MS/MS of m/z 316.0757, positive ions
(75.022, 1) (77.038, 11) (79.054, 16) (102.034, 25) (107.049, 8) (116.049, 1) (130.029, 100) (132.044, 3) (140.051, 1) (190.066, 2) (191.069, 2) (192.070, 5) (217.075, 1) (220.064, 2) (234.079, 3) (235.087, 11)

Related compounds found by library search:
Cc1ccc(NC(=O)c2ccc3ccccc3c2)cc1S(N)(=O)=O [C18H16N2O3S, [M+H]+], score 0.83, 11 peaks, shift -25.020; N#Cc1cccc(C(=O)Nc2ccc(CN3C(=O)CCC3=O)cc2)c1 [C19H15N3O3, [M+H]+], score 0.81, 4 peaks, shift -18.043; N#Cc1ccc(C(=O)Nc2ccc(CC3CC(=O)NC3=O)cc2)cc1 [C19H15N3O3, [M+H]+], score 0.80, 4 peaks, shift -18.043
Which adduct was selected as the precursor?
[M+H]+
Identify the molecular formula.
C15H13N3O3S
Which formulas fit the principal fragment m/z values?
130.029 C8H4NO+; 102.034 C7H4N+; 79.054 C6H7+
What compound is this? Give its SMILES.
Cc1ccc(NC(=O)c2cccc(C#N)c2)cc1S(N)(=O)=O
MS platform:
Bruker timsTOF Pro 2
CE:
40 eV
CCS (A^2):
181.8
